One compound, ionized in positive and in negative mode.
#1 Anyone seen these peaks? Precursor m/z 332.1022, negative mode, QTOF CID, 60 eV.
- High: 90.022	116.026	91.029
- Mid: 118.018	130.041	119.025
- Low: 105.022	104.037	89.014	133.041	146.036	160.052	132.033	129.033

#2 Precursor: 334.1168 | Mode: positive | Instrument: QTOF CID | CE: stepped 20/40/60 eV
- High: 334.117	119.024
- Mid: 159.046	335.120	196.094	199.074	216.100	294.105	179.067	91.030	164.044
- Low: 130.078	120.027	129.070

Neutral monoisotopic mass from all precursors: 333.1095 from 332.1022 as [M-H]-, 333.1095 from 334.1168 as [M+H]+.
{"formula": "C17H14F3N3O", "fragments": "from the [M-H]- precursor, 130.041 C7H4N3-; 119.025 C6H3N2O-; 118.018 C6H2N2O-; 91.029 C5H3N2-; 90.022 C5H2N2-", "smiles": "c1ccc(C2CCN(C(=O)c3c[nH]c(C#N)c3)C2)cc1C(F)(F)F", "name": "4-{3-[3-(trifluoromethyl)phenyl]pyrrolidine-1-carbonyl}-1H-pyrrole-2-carbonitrile"}
